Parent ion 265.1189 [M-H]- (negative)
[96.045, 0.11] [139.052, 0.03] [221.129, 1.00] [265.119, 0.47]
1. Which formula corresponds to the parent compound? C13H18N2O4
2. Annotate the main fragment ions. 221.129 C12H17N2O2-; 96.045 C5H6NO-
3. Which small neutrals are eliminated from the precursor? CO2 (carbon dioxide) to 221.129
4. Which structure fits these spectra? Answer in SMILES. Cc1noc(C)c1C(=O)N1CC(C(=O)O)CCC1C
5. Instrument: Bruker timsTOF Pro 2
6. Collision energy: 20 eV
7. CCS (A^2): 173.7
